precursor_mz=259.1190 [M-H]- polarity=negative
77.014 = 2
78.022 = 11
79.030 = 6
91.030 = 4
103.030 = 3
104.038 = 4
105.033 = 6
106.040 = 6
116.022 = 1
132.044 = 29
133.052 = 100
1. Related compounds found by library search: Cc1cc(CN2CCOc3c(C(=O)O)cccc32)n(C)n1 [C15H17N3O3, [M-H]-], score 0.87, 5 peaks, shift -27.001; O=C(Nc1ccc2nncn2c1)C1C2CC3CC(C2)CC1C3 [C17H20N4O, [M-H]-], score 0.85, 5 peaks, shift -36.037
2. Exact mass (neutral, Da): 260.1273
3. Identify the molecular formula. C13H16N4O2
4. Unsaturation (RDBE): 8
5. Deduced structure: CC(O)(C(=O)Nc1ccc2nncn2c1)C1CCC1
6. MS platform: Bruker timsTOF Pro 2
7. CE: 60 eV
8. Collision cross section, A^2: 161.7
